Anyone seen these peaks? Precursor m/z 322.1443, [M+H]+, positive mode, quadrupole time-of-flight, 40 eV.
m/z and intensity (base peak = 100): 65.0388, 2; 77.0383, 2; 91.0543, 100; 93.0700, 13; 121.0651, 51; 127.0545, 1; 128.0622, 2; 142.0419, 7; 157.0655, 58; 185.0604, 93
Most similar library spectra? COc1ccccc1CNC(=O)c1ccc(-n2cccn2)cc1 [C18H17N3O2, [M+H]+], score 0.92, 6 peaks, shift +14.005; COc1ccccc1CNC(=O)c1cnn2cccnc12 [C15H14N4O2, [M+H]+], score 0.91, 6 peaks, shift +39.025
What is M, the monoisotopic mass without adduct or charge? 321.1365
Proposed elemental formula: C20H19NO3
What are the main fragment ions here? 185.0604 C12H9O2+; 157.0655 C11H9O+; 142.0419 C10H6O+; 121.0651 C8H9O+; 93.0700 C7H9+; 91.0543 C7H7+
Double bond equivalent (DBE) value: 12
Assigned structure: COc1ccc2cc(C(=O)NCc3ccccc3OC)ccc2c1
